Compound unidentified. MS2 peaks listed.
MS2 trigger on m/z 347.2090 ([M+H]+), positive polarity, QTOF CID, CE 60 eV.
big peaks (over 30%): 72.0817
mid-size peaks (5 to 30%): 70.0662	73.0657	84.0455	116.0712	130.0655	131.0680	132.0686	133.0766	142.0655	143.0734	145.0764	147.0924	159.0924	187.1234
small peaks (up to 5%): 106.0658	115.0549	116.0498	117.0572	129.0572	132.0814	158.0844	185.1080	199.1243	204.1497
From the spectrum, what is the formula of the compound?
C18H26N4O3
Structure, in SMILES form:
COC(=O)NC(C)(C)C(=O)Nc1ccc2c(ccn2CCN(C)C)c1
Name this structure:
methyl N-[1-({1-[2-(dimethylamino)ethyl]-1H-indol-5-yl}carbamoyl)-1-methylethyl]carbamate
